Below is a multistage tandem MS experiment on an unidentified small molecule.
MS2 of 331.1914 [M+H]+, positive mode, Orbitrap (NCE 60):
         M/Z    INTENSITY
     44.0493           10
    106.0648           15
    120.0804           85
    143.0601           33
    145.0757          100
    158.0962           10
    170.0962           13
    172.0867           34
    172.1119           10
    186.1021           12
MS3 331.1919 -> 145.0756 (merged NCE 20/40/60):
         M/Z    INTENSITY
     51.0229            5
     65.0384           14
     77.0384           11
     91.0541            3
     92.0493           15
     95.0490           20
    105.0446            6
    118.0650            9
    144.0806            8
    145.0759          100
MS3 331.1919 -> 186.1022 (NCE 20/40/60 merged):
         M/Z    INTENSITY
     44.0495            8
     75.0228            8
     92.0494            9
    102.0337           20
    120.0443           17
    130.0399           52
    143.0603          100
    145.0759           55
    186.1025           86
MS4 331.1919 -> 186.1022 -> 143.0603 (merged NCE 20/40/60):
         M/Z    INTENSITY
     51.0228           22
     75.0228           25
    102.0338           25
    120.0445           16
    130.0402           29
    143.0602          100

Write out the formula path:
C21H23N4+ -(C12H14N2)-> C9H9N2+
C21H23N4+ -(C10H11N)-> C11H12N3+ -(C2H5N)-> C9H7N2+
1. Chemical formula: C21H22N4
2. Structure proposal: Cc1nc2ccccc2nc1N1CC2CN(c3ccccc3)CC2C1
